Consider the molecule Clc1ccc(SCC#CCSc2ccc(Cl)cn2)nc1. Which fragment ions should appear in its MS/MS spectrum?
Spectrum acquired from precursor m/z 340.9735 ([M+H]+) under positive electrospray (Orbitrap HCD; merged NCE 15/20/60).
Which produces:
strong (>30%): 195.9982
medium (5-30%): 161.0293 164.0260 197.0059 340.9740
weak (<5%): 117.0571 145.9823 151.0183 152.0261 160.0214 307.9942
